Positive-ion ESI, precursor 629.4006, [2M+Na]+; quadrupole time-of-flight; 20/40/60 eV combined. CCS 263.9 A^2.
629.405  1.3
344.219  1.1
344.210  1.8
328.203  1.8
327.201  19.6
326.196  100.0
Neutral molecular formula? C16H25N5O. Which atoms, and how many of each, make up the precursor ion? C32H50N10NaO2+.
